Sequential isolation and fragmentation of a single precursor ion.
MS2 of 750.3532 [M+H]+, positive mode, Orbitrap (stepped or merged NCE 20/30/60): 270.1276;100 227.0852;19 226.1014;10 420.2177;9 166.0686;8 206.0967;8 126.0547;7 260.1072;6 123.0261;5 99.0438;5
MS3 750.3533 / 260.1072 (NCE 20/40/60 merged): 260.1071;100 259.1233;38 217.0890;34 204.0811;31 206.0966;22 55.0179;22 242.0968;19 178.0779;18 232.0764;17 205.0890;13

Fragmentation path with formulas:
C39H52N5O8S+, minus C21H38N4O7S gives C18H14NO+
Formula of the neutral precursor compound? C39H51N5O8S. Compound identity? DBCO-PEG4-Biotin. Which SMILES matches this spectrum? c12ccccc1C#Cc1ccccc1N(C(=O)CCNC(=O)CCOCCOCCOCCOCCNC(=O)CCCCC1SCC3NC(=O)NC31)C2.
